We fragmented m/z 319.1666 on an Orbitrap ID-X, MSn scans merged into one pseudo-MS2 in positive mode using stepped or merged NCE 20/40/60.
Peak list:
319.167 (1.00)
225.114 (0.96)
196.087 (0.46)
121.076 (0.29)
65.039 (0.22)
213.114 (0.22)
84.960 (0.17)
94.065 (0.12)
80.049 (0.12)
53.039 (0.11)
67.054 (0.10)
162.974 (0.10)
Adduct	[M+H]+
Formula	C18H18N6
Smiles	n1c(-c2cccnc2)nc(N2CCc3cn[nH]c3C2)c2c1CCC2
